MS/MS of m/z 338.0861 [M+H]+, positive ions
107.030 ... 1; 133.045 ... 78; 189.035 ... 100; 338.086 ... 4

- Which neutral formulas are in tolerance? C16H16FNO4S (+1.2 ppm), C9H13F2N7O3S (+5.8 ppm), C11H19N3O5S2 (+6.6 ppm), C12H12FN7O2S (+9.2 ppm); 82 CHNOPSFCl formulas within 10 ppm
- Give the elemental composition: C16H16FNO4S
- Translate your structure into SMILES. O=S1(=O)CCN(C(=O)c2ccc(-c3ccccc3F)o2)CC1C
- Instrument: Bruker timsTOF Pro 2
- Energy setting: 20/40/60 eV combined
- CCS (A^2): 177.1
